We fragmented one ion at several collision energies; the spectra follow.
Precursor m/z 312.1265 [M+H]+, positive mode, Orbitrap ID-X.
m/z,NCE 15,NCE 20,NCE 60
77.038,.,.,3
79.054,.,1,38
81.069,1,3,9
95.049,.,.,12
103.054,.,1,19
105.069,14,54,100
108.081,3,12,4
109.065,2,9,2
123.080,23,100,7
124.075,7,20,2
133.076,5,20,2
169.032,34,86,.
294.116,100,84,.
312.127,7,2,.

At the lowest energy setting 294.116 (C15H20NO3S+) is the base peak; at the highest, 105.069 (C8H9+) is.
{"fragments": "294.116 C15H20NO3S+; 169.032 C8H9O2S+; 124.075 C7H10NO+; 108.081 C7H10N+; 105.069 C8H9+; 103.054 C8H7+; 95.049 C6H7O+; 79.054 C6H7+", "formula": "C15H21NO4S", "smiles": "Cc1ccc(C)c(S(=O)(=O)N2CCCC2CCC(=O)O)c1"}
